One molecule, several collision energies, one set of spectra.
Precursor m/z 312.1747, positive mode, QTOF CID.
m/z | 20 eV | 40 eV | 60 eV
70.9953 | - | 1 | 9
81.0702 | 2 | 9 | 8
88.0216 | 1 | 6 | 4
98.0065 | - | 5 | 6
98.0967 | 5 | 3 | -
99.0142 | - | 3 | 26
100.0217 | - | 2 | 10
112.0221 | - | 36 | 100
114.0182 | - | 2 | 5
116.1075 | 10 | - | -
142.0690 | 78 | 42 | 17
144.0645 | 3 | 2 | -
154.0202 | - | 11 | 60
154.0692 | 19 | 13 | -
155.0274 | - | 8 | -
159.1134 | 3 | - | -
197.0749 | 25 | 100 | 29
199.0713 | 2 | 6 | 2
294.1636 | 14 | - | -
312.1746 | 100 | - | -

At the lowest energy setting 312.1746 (C15H26N3O2S+) is the base peak; at the highest, 112.0221 (C5H6NS+) is.
What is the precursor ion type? [M+H]+
Which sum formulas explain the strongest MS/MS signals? 294.1636 C15H24N3OS+; 197.0749 C9H13N2OS+; 154.0692 C8H12NS+; 154.0202 C6H6N2OS+; 142.0690 C7H12NS+; 112.0221 C5H6NS+; 99.0142 C4H5NS+
What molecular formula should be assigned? C15H25N3O2S
SMILES: OC1CCC(CNC(=O)NCc2cnc(CC(C)C)s2)C1
